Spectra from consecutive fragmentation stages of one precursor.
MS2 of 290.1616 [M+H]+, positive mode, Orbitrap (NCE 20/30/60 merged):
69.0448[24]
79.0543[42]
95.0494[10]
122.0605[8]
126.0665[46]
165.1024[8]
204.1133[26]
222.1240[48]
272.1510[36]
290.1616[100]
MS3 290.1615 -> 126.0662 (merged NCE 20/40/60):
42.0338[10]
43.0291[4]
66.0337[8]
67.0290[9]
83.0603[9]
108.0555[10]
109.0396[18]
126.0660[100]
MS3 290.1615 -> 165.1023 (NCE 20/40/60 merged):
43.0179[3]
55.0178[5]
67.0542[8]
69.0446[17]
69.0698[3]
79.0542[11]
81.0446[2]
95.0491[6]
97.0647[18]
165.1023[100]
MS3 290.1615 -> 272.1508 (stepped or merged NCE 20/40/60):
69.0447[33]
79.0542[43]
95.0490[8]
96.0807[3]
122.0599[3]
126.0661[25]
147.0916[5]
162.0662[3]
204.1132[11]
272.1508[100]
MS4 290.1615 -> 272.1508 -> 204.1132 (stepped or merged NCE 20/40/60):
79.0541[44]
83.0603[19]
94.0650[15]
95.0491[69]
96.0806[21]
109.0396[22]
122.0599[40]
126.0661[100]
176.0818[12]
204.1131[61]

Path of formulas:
C14H20N5O2+ -(C9H12N2O)-> C5H8N3O+
C14H20N5O2+ -(C5H7N3O)-> C9H13N2O+
C14H20N5O2+ -(H2O)-> C14H18N5O+ -(C3H4N2)-> C11H14N3O+
Q: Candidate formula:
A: C14H19N5O2
Q: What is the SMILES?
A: Cc1cc(=O)[nH]c(NC2CC(Cn3cccn3)CC2O)n1
